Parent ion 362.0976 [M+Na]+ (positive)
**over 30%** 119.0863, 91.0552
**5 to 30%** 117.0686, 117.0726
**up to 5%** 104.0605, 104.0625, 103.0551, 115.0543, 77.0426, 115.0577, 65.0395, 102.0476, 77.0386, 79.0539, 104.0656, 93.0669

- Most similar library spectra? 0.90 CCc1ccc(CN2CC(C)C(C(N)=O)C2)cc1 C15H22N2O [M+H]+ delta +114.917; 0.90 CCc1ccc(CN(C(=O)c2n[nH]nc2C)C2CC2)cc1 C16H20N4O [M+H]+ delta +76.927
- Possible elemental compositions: C7H14F5N7O3 (+1.6 ppm), C15H21N3O2S2 (+2.5 ppm), C12H17ClF3N5O (+3.0 ppm), C11H21ClF3NO5 (+6.9 ppm); 70 CHNOPSFCl formulas within 10 ppm
- What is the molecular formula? C15H21N3O2S2
- Formula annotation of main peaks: 119.0863 C9H11+, 104.0625 C8H8+, 91.0552 C7H7+
- Identify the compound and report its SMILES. Cc1cccc(C)c1CS(=O)(=O)c1nnc(NCC(C)C)s1
- Exam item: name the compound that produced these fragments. 5-[(2,6-dimethylphenyl)methanesulfonyl]-N-(2-methylpropyl)-1,3,4-thiadiazol-2-amine
- Instrument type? Bruker timsTOF Pro 2
- Which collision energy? 60 eV
- Collision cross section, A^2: 183.2
